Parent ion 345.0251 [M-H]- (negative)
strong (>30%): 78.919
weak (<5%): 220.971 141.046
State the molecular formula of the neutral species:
C16H15BrN2O2
Give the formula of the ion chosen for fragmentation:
C16H14BrN2O2-
In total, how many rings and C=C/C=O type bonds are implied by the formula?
10
SMILES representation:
O=C(Nc1nccc2cc(Br)ccc12)C1CC12CCOC2
Assigned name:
N-(6-bromoisoquinolin-1-yl)-5-oxaspiro[2.4]heptane-1-carboxamide
Which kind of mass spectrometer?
Bruker timsTOF Pro 2
CE:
60 eV
CCS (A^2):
172.8
